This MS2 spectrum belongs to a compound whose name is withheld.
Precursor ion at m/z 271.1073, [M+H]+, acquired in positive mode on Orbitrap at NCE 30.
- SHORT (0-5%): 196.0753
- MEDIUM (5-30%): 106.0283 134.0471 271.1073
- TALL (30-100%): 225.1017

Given [M+H]+, one obtains M = 271.1073 - 1.0073 = 270.1000 Da.
The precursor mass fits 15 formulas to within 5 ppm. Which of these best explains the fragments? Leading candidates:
C15H14N2O3 -1.6 ppm, 100%
C10H15ClN6O +1.6 ppm, 16%
C7H16ClFN6O2 -2.6 ppm, 91%
C15H14N2O3 explains the most fragment signal, so it is taken as the formula (-1.6 ppm, 10 rings plus double bonds).
With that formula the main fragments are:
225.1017 C14H13N2O+, loss of formic acid (or H2O + CO) (CH2O2)
134.0471 C7H6N2O+, loss of C8H9O2
106.0283 C6H4NO+, loss of C9H11NO2
Fragment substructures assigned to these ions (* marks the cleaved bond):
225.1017 *C(Cc1ccccc1)NC(=O)c1cccnc1
134.0471 *C(*)NC(=O)c1cccnc1
106.0283 *C(=O)c1cccnc1
Conclusion: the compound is O=C(NC(Cc1ccccc1)C(=O)O)c1cccnc1, formula C15H14N2O3.
